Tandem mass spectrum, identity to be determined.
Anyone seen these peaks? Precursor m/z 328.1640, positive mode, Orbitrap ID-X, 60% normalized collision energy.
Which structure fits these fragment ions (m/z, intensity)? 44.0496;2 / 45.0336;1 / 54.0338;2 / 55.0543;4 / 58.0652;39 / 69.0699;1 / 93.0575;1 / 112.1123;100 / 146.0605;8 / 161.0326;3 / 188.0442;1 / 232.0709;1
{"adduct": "[M+H]+", "formula": "C16H20F3N3O", "smiles": "O=C(CN1CCCCCC1)NN=Cc1cccc(C(F)(F)F)c1"}
